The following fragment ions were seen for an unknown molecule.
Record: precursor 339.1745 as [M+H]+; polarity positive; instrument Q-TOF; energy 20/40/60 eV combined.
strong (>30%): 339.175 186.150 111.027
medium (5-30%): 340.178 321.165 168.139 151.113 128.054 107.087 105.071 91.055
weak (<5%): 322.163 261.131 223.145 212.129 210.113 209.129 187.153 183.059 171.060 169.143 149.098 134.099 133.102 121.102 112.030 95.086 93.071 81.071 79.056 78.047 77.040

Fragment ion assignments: 321.165 C17H25N2O2S+; 186.150 C10H20NO2+; 111.027 C6H7S+. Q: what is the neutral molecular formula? C17H26N2O3S. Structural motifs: alcohol, urea, thiophene. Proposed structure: Cc1cscc1CNC(=O)NCC1CCC2(CCOCC2)C1O.
